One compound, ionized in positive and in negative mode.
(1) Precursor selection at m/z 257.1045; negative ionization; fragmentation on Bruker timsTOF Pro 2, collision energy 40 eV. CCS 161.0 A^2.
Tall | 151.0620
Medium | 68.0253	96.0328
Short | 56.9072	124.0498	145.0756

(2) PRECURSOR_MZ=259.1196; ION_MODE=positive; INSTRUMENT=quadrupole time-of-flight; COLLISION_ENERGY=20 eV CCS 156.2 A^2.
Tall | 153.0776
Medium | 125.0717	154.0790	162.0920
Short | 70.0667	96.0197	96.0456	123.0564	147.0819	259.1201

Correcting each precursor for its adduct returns 258.1118 from 257.1045 as [M-H]-; 258.1123 from 259.1196 as [M+H]+.
Anyone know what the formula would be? C13H14N4O2
Annotate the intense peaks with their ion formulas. from the [M+H]+ precursor, 162.0920 C10H12NO+, 153.0776 C6H9N4O+
Structure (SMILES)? c12ccccc1CN(C(=O)c1c[nH]nn1)C(C)CO2
